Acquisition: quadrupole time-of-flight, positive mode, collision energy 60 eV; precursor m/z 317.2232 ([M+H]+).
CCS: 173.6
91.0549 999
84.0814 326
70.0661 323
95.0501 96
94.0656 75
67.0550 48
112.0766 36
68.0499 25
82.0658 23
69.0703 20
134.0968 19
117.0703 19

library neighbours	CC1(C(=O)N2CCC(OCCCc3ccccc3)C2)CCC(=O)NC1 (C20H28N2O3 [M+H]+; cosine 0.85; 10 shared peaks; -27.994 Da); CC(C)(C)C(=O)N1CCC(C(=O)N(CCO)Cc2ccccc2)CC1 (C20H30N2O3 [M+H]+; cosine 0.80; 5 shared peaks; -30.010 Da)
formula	C19H28N2O2
fragments	91.0549 C7H7+, 84.0814 C5H10N+, 70.0661 C4H8N+
diagnostic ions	91.0549 = benzyl/tropylium; 70.0661 = pyrrolinium (proline/pyrrolidine immonium)
rdbe	7
smiles	NC1CCCC1C(=O)N1CCC(OCCCc2ccccc2)C1
